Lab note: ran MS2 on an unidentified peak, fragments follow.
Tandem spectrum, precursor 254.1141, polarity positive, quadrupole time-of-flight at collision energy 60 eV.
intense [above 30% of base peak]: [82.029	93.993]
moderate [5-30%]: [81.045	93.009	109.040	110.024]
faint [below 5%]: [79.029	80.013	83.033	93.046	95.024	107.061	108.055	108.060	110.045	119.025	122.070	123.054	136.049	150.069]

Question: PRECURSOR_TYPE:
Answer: [M+H]+
Question: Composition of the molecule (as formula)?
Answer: C11H15N3O4
Question: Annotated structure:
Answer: C1(NC(=O)c2conc2COC)CN(C(C)=O)C1
